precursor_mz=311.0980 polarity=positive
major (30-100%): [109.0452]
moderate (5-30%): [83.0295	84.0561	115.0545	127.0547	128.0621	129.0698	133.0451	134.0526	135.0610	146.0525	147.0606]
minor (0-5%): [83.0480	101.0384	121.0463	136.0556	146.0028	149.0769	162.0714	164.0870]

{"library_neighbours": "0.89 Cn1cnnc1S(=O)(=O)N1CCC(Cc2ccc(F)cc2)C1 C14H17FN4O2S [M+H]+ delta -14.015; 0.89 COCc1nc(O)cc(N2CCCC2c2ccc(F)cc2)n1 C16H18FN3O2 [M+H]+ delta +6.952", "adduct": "[M+H]+", "formula": "C13H15FN4O2S", "fragments": "134.0526 C9H7F+, 109.0452 C7H6F+, 84.0561 C3H6N3+", "diagnostic_ions": "109.0452 = fluorobenzyl", "smiles": "Cn1cnnc1S(=O)(=O)N1CCC(c2cccc(F)c2)C1", "name": "3-{[3-(3-fluorophenyl)pyrrolidin-1-yl]sulfonyl}-4-methyl-4H-1,2,4-triazole", "instrument": "Bruker timsTOF Pro 2", "collision_energy": "60 eV", "ccs": "159.0"}
